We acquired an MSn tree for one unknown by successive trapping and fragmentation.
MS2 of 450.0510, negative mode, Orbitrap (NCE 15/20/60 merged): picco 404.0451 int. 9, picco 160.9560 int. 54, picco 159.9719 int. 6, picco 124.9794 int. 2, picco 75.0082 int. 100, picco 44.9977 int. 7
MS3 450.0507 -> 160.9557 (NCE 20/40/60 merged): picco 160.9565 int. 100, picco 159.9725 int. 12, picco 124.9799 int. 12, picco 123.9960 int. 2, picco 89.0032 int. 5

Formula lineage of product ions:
C21H18Cl2NO6- -(C15H15NO5)-> C6H3Cl2O-
Question: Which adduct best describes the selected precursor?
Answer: [M+HCOO]-
Question: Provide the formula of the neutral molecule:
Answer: C20H17Cl2NO4
Question: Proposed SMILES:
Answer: O=C(COc1ccc(Cl)cc1Cl)NCC(O)c1ccc(-c2ccco2)cc1
